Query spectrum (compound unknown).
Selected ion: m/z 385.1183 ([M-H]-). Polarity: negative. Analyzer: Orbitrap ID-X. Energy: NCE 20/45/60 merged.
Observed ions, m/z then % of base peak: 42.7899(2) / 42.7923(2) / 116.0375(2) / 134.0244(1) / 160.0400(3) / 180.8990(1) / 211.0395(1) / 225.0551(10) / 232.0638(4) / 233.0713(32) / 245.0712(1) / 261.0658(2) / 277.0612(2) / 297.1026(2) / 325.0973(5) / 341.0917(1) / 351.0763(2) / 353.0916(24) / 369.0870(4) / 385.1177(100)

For [M-H]- the neutral molecule weighs 385.1183 + 1.0073 = 386.1256.
Got 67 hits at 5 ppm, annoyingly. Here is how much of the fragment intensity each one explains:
C18H19ClN6O2 -0.6 ppm, 93%
C13H16F2N8O4 -1.8 ppm, 93%
C23H18N2O4 -2.8 ppm, 93%
Parsimony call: C23H18N2O4 (-2.8 ppm, RDBE 16) beats C18H19ClN6O2, which covers the fragments equally but needs more heteroatom kinds.
Major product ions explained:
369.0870 C22H13N2O4-, loss of CH4
353.0916 C22H13N2O3-, loss of methanol (CH4O)
325.0973 C21H13N2O2-, loss of C2H4O2
233.0713 C15H9N2O-, loss of C8H8O3
232.0638 C15H8N2O-, loss of C8H9O3
Q: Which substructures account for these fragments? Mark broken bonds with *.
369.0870 *Oc1ccccc1-n1c(C=Cc2ccc(O)c(O)c2)nc2ccccc2c1=O
353.0916 *c1ccccc1-n1c(C=Cc2ccc(O)c(O)c2)nc2ccccc2c1=O
It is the C23H18N2O4 compound drawn as COc1ccccc1-n1c(C=Cc2ccc(O)c(O)c2)nc2ccccc2c1=O.
Isomeric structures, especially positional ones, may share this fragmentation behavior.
